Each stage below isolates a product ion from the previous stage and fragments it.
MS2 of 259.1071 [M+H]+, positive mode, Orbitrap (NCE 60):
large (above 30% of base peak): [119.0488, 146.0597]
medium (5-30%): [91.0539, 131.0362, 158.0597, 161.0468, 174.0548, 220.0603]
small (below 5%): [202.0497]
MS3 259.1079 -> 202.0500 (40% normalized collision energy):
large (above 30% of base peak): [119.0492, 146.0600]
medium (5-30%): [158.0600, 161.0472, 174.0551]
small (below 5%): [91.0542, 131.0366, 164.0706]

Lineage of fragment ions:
C14H15N2O3+ -(C3H7N)-> C11H8NO3+
formula: C14H14N2O3
smiles: COc1ccc2[nH]c(=O)c(C(=O)NC3CC3)cc2c1
